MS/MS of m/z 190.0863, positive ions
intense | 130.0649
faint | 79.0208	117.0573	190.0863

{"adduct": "[M+H]+", "candidate_formulas": "C11H11NO2 (+0.2 ppm), C6H12ClN5 (+4.8 ppm)", "formula": "C11H11NO2", "neutral_losses": "C2H4O2 (acetic acid) to 130.0649", "smiles": "c1cc2ccccc2n1CCC(=O)O", "name": "3-(1H-indol-1-yl)propanoic acid", "instrument": "Orbitrap ID-X", "collision_energy": "NCE 30"}
